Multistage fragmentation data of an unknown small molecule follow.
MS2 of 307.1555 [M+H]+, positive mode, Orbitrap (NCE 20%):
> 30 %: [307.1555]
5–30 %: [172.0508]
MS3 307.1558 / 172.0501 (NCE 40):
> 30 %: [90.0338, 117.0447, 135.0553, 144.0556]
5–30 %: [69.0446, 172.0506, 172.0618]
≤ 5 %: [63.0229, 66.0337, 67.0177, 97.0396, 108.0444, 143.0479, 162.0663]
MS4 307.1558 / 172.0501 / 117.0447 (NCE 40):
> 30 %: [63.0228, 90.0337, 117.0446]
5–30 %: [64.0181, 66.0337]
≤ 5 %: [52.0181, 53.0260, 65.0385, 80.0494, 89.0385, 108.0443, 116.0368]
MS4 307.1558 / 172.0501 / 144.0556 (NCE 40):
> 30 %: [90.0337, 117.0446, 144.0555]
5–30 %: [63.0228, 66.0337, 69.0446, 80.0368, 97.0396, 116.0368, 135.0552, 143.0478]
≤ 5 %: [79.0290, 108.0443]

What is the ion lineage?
C18H19N4O+, minus C9H13N gives C9H6N3O+, minus C2HNO gives C7H5N2+
C18H19N4O+, minus C9H13N gives C9H6N3O+, minus CO gives C8H6N3+
1. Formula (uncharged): C18H18N4O
2. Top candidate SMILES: c1cc(C(=O)Nc2c(C)cc(C)cc2C)cnc1-n1cccn1
